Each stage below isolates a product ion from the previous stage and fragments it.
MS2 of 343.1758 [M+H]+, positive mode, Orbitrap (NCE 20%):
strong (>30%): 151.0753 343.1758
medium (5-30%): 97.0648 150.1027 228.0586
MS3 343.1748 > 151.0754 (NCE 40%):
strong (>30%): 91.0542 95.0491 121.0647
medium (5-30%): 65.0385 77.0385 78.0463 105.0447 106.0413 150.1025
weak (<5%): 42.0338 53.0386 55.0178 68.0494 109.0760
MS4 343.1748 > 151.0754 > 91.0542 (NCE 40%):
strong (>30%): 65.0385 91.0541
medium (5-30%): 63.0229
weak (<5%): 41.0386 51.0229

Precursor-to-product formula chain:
C18H23N4O3+ -(C9H12N4O)-> C9H11O2+ -(C2H4O2)-> C7H7+
State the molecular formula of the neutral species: C18H22N4O3
Canonical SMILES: COc1ccc(OC)c(CNC(=O)c2ccnc(N3CCCC3)n2)c1
